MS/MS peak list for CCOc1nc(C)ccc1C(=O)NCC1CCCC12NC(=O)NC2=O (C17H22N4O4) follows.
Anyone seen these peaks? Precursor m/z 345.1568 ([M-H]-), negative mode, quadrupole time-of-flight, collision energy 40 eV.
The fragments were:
108.0451 <0.434> (C6H6NO-)
133.0400 <0.176> (C7H5N2O-)
151.0513 <1.000> (C7H7N2O2-)
165.0664 <0.619> (C8H9N2O2-)
182.0930 <0.418> (C8H12N3O2-)
208.0723 <0.172> (C9H10N3O3-)
210.1241 <0.204>
213.1027 <0.116> (C13H13N2O-)
231.1134 <0.098> (C13H15N2O2-)
246.1251 <0.977> (C13H16N3O2-)
317.1269 <0.415> (C15H17N4O4-)
345.1572 <0.248> (C17H21N4O4-)
CCS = 184.0
